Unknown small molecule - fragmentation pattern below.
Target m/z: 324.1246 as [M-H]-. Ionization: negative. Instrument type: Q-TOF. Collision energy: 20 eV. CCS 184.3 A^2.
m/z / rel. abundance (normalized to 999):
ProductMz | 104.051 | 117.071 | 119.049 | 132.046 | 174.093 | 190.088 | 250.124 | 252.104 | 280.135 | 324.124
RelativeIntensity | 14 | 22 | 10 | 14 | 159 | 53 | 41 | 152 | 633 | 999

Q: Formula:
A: C19H19NO4
Q: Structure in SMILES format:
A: c1(CNC(=O)C2CCOC2c2ccccc2)ccc(C(=O)O)cc1
